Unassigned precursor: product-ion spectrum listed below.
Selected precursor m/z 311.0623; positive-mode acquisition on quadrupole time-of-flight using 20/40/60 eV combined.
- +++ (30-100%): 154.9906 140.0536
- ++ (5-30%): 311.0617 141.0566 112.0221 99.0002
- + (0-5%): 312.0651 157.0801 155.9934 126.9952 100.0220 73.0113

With [M+H]+ as the ion type, we get M = 311.0623 - 1.0073 = 310.0550.
Taking C14H15ClN2O2S from the 83 candidates at 10 ppm (+2.4 ppm error, RDBE 8).
Taking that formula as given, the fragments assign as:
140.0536 C7H10NS+, loss of C7H6ClNO2
126.9952 C6H4ClO+, loss of C8H12N2OS
112.0221 C5H6NS+, loss of C9H10ClNO2
99.0002 C5H4Cl+, loss of C9H12N2O2S
Parts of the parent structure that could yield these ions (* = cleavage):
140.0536 *C(CC)c1ncc(C)s1
126.9952 *c1ccc(O)c(Cl)c1
112.0221 *C(*)c1ncc(C)s1
Final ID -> CCC(NC(=O)c1ccc(O)c(Cl)c1)c1ncc(C)s1 | C14H15ClN2O2S
